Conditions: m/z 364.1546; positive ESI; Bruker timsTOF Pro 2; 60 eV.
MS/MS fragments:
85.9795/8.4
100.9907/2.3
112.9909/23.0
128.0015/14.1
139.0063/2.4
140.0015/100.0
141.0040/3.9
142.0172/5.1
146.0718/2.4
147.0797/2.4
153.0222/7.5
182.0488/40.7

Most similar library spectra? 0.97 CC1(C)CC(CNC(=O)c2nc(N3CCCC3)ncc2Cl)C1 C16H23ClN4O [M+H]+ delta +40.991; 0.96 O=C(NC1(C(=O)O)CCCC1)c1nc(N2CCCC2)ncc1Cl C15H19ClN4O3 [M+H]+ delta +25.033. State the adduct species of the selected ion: [M+H]+. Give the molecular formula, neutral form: C17H22ClN5O2. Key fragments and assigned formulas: 182.0488 C8H9ClN3+, 140.0015 C5H3ClN3+, 112.9909 C4H2ClN2+. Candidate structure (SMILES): O=C(NCC1CC(=O)N(C2CC2)C1)c1nc(N2CCCC2)ncc1Cl. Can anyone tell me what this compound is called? 5-chloro-N-[(1-cyclopropyl-5-oxopyrrolidin-3-yl)methyl]-2-(pyrrolidin-1-yl)pyrimidine-4-carboxamide.
